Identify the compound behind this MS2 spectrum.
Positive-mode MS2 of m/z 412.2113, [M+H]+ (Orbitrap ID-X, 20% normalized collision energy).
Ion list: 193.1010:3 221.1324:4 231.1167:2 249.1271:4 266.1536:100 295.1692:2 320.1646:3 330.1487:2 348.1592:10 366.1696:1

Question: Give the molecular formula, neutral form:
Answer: C24H29NO5
Question: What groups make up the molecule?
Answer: carboxylic acid, ester, amide, benzene ring
Question: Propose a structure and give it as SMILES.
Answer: N(C(=O)CCC(=O)O)C(Cc1ccc(-c2ccccc2)cc1)CC(C)C(=O)OCC
Question: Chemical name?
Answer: Sacubitril
